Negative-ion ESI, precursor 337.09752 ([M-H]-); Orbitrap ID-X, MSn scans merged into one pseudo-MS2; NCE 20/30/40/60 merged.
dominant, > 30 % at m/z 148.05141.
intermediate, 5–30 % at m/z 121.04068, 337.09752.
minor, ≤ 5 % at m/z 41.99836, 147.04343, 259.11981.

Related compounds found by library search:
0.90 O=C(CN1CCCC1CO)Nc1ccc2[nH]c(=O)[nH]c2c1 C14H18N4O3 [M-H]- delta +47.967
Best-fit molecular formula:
C14H18N4O4S
Identify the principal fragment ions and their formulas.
259.11981 C13H15N4O2-; 148.05141 C7H6N3O-; 121.04068 C6H5N2O-
Proposed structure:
Cc1ccc(-c2noc(C3CCN(S(C)(=O)=O)CC3)n2)c(=O)[nH]1
